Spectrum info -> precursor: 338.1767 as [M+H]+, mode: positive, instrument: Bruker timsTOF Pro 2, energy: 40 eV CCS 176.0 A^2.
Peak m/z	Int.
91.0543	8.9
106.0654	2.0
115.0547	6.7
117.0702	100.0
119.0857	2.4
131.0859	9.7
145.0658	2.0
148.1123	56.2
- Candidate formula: C21H23NO3
- Write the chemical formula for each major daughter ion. 148.1123 C10H14N+, 131.0859 C10H11+, 117.0702 C9H9+, 115.0547 C9H7+, 91.0543 C7H7+
- What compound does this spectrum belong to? 2-{[(2,3-dihydro-1H-inden-2-yl)formamido]methyl}-2-phenylbutanoic acid
- Identify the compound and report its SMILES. CCC(CNC(=O)C1Cc2ccccc2C1)(C(=O)O)c1ccccc1
